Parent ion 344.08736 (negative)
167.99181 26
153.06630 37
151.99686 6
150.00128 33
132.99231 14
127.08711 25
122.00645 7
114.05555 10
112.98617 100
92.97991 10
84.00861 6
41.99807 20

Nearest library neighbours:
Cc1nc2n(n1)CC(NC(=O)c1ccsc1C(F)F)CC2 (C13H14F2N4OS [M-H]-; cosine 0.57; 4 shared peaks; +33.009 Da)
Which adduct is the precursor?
[M-H]-
Formula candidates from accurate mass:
C10H16FN9S2 (-2.2 ppm), C14H17F2N3O3S (-3.6 ppm), C12H25ClNO4PS (+4.6 ppm); 42 CHNOPSFCl formulas within 5 ppm
Provide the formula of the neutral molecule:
C14H17F2N3O3S
Assigned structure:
CNC(=O)C1CCCN1C(=O)CNC(=O)c1ccsc1C(F)F
MS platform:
Orbitrap ID-X
CE:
NCE 60%
